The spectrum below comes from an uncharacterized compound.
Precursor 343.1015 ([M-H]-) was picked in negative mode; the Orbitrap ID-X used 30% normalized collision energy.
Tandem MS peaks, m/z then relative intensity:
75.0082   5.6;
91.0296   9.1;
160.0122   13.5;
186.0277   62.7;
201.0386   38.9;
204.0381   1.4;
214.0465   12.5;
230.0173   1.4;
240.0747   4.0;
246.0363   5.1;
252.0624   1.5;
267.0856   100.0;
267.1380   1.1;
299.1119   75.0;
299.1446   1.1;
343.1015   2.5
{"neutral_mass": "344.1096", "neutral_losses": "CO2 (carbon dioxide) to 299.1119", "formula": "C14H15F3N4O3", "smiles": "c1(N2CCC(COC)(C(=O)O)C2)nccn2nc(C(F)(F)F)cc12", "name": "3-(methoxymethyl)-1-[2-(trifluoromethyl)pyrazolo[1,5-a]pyrazin-4-yl]pyrrolidine-3-carboxylic acid"}
